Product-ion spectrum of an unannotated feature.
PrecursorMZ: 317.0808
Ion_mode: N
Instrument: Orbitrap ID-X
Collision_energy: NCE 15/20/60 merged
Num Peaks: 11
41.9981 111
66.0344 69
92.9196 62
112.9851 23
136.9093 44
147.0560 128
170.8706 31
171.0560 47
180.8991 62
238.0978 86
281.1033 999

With [M+Cl]- as the ion type, we get M = 317.0808 - 34.9694 = 282.1114.
At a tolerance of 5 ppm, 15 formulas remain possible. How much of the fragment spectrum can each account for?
C15H14N4O2 -1.0 ppm, 87%
C7H16ClFN8O -2.0 ppm, 87%
C10H14F4N4O +3.6 ppm, 77%
C8H11FN10O +4.5 ppm, 87%
Result: C15H14N4O2 (-1.0 ppm, RDBE 11). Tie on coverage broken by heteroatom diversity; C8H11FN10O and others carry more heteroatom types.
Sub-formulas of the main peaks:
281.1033 C15H13N4O2-, loss of hydrogen chloride (ClH)
238.0978 C14H12N3O-, loss of CH2ClNO
171.0560 C10H7N2O-, loss of C5H7ClN2O
147.0560 C8H7N2O-, loss of C7H7ClN2O
66.0344 C4H4N-, loss of C11H10ClN3O2
41.9981 CNO-, loss of C14H14ClN3O; cyanate
Substructures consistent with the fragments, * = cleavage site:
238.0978 *Nc1ccc2c(c1)C(=C(C)c1ccc[nH]1)C(=O)N2
171.0560 *Nc1ccc2c(c1)C(=C(*)C)C(=O)N2
147.0560 *NC(=O)C(*)=C(C)c1ccc[nH]1
66.0344 *c1ccc[nH]1
Ontology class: Indolines
The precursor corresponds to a C15H14N4O2 species with structure CC(=C1C(=O)Nc2ccc(NC(N)=O)cc21)c1ccc[nH]1.
